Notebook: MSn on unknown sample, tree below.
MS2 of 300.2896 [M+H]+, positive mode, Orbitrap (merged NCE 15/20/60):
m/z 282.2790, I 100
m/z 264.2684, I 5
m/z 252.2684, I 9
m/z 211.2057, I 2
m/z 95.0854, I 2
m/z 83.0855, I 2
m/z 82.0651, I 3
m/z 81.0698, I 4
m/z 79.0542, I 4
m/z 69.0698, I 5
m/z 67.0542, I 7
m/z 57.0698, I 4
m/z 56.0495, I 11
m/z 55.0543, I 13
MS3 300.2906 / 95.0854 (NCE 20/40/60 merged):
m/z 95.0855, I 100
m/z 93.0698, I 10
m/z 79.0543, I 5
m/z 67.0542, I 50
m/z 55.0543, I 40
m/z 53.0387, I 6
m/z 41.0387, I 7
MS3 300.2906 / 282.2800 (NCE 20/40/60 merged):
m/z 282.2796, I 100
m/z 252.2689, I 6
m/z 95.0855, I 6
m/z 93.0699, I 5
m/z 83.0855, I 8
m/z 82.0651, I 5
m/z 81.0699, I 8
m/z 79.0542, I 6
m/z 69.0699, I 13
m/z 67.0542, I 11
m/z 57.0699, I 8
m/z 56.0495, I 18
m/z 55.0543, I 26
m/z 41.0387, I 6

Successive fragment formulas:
C18H38NO2+, minus C11H27NO2 gives C7H11+
C18H38NO2+, minus H2O gives C18H36NO+
Q: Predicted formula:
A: C18H37NO2
Q: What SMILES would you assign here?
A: CCCCCCCCCCCCCC=CC(O)C(N)CO
Q: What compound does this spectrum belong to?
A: sphingosine
